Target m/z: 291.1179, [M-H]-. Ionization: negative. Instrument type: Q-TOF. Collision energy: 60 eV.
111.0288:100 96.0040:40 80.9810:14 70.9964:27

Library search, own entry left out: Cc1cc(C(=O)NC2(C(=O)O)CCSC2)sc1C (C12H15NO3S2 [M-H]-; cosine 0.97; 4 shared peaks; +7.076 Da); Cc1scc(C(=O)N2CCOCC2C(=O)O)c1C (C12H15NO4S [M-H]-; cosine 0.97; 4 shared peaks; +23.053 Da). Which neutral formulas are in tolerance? C12H21FN2O3S (-1.8 ppm), C9H19F3N2O5 (+2.0 ppm), C15H20N2O2S (+2.1 ppm), C10H21ClN6S (+5.1 ppm), C12H18F2N2O4 (+5.9 ppm); 29 CHNOPSFCl formulas within 10 ppm. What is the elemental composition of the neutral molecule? C15H20N2O2S. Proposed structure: CCC(NC(=O)c1cc(C)c(C)s1)c1c(C)noc1C. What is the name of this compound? N-[1-(3,5-dimethyl-1,2-oxazol-4-yl)propyl]-4,5-dimethylthiophene-2-carboxamide.
